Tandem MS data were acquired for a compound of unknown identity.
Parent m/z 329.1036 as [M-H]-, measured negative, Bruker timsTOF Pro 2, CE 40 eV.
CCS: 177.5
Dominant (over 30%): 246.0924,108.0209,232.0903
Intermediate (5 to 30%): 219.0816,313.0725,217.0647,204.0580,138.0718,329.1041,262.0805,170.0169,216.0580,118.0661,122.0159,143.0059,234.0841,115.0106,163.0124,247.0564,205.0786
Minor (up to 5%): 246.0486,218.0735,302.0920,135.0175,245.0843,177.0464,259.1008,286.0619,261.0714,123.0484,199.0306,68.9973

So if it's [M-H]-, the molecule itself is 329.1036 + 1.0073 = 330.1109 Da.
Accurate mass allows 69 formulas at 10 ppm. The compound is C14H14F4N4O (+1.5 ppm, 8 rings plus double bonds).
Key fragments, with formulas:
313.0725 C13H9F4N4O-, loss of CH4
232.0903 C12H11FN3O-, loss of C2H2F3N
216.0580 C11H7FN3O-, loss of C3H6F3N
204.0580 C10H7FN3O-, loss of C4H6F3N
170.0169 C6H2F2N3O-, loss of C8H11F2N
138.0718 C8H9FN-, loss of C6H4F3N3O
122.0159 C5HFN3-, loss of C9H12F3NO
118.0661 C8H8N-, loss of C6H5F4N3O
108.0209 C4H2N3O-, loss of C10H11F4N
Taken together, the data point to CN(C)c1ccc(C(=O)Nc2cnn(CC(F)(F)F)c2)cc1F (C14H14F4N4O).
